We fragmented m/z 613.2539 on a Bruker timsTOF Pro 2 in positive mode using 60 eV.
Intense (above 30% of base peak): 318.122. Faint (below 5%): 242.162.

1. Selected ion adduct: [2M+Na]+
2. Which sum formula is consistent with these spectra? C17H17N3O2
3. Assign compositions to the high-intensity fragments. 318.122 C17H17N3NaO2+
